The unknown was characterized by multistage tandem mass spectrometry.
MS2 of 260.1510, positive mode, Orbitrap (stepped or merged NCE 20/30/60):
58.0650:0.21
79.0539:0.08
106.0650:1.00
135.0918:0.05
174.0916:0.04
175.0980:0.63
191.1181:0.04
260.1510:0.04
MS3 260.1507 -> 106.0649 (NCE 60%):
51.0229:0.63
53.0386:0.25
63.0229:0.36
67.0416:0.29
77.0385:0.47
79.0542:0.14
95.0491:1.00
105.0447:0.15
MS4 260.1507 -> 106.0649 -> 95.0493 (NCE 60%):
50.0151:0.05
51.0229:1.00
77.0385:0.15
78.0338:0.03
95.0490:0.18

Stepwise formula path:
C13H18N5O+ -(C6H10N4O)-> C7H8N+
Precursor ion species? [M+H]+
Identify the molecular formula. C13H17N5O
Translate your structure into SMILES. CC(CN)C(=O)Nc1cccc(Cn2cncn2)c1
